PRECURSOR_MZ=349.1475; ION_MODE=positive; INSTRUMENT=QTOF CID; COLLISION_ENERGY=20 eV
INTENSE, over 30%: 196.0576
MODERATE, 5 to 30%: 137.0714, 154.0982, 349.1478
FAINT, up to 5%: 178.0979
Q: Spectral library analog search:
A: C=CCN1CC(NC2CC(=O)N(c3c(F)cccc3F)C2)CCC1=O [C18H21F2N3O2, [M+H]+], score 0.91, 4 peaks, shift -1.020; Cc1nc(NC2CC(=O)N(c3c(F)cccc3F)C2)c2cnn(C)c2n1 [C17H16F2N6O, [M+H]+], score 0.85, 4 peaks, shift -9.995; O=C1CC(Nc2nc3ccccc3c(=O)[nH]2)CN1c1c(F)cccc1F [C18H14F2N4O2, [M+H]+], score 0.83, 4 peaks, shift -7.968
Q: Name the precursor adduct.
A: [M+H]+
Q: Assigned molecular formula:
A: C17H18F2N4O2
Q: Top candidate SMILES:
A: CC(C)c1[nH]ncc1C(=O)NC1CC(=O)N(c2c(F)cccc2F)C1
